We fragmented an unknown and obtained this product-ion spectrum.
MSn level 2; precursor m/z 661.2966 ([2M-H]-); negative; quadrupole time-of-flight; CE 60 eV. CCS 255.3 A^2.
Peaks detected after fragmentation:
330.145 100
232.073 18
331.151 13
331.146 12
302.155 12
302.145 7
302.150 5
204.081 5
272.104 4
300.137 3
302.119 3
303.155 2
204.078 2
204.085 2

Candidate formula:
C17H21N3O4
Best-matching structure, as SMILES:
COC1CC(N(C)C(=O)c2cnc3c(c2)NC(=O)CO3)C12CCC2
